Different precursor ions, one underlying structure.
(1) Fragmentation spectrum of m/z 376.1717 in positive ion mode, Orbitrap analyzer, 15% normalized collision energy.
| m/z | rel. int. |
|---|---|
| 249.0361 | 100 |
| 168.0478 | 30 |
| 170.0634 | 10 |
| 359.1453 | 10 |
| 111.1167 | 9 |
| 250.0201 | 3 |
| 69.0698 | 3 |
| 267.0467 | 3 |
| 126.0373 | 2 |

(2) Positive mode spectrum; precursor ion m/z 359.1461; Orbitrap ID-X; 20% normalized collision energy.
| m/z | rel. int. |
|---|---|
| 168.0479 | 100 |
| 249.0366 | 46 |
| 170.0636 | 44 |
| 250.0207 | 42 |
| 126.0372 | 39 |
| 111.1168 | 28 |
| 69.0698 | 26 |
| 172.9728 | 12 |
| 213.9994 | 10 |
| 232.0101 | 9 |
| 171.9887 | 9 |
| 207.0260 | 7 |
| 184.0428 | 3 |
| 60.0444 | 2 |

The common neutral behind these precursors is 358.1379 from 376.1717 as [M+NH4]+, 358.1388 from 359.1461 as [M+H]+.
Elemental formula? C16H26N2O3S2
Top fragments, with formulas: from the [M+H]+ precursor, 170.0636 C8H12NOS+; 168.0479 C8H10NOS+; 126.0372 C6H8NS+; 111.1168 C8H15+; 69.0698 C5H9+
Structure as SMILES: CC(=O)NCCc1ccc(S(=O)(=O)NC2CCCCCCC2)s1
